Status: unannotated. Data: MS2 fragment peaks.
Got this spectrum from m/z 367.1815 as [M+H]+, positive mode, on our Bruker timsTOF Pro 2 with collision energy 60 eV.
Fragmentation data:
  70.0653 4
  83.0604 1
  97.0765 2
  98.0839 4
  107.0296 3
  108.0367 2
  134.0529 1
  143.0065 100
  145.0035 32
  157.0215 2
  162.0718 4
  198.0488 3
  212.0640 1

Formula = C17H24ClFN6
Smiles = CC(C)(C)n1nnnc1CN1CCN(Cc2ccc(F)cc2Cl)CC1
